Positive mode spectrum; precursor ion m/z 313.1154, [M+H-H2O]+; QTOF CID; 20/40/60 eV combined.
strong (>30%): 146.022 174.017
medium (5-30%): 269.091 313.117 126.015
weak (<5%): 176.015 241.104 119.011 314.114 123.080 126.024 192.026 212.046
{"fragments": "269.091 C13H12F3N2O+, 174.017 C7H3F3NO+, 146.022 C6H3F3N+", "formula": "C15H17F3N2O3", "groups": "carboxylic acid; amide; pyridine; piperidine; trifluoromethyl", "name": "3-{1-[3-(trifluoromethyl)pyridine-2-carbonyl]piperidin-3-yl}propanoic acid", "smiles": "O=C(O)CCC1CCCN(C(=O)c2ncccc2C(F)(F)F)C1"}
